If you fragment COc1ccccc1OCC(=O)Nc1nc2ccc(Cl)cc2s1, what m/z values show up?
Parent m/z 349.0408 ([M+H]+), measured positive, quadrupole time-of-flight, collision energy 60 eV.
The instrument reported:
30-100% | 121.029 122.036 169.983
5-30% | 77.038 134.006 183.986 196.994
CCS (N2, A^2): 176.4
